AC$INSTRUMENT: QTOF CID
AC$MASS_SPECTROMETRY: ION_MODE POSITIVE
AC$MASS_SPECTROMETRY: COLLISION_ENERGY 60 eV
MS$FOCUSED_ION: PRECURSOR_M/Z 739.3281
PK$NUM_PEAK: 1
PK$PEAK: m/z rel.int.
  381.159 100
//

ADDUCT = [2M+Na]+
FORMULA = C20H23FN2O3
FRAGMENTS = 381.159 C20H23FN2NaO3+
